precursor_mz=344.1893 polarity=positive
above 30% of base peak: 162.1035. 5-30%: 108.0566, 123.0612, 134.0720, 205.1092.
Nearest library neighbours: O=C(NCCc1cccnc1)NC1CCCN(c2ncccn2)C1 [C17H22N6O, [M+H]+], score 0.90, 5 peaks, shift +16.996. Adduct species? [M+H]+. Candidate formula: C18H22FN5O. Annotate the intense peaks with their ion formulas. 205.1092 C10H13N4O+; 123.0612 C8H8F+. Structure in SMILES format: O=C(NCCc1ccccc1F)NC1CCCN(c2ncccn2)C1. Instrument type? Bruker timsTOF Pro 2. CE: 40 eV. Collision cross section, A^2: 175.5.
